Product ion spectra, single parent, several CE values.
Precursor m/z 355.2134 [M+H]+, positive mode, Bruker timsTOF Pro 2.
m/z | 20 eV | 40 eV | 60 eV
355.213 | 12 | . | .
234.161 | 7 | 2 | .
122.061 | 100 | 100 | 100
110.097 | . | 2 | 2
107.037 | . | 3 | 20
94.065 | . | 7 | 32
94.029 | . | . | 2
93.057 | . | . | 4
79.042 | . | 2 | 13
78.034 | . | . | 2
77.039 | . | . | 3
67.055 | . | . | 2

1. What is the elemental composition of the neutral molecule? C20H26N4O2
2. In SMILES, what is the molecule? CCc1[nH]ccc1C(=O)N1CC2CCCC2(c2nc(CC3CC3)no2)C1
